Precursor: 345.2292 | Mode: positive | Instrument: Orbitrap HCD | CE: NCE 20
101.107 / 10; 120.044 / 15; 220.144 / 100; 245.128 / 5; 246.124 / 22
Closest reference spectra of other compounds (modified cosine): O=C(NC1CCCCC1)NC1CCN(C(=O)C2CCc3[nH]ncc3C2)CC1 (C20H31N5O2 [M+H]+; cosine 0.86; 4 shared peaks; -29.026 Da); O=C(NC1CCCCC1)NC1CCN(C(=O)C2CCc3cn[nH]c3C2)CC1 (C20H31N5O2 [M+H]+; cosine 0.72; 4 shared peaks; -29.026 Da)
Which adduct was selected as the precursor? [M+H]+
Neutral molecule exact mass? 344.2212
Which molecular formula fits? C19H28N4O2
Write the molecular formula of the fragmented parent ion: C19H29N4O2+
Count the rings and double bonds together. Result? 8
Substructure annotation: amide, tertiary amine, urea, benzene ring, piperazine
What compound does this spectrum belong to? N-cyclohexyl-N'-{2-[(4-methyl-1-piperazinyl)carbonyl]phenyl}urea
Molecular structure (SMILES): CN1CCN(C(=O)c2ccccc2NC(=O)NC2CCCCC2)CC1
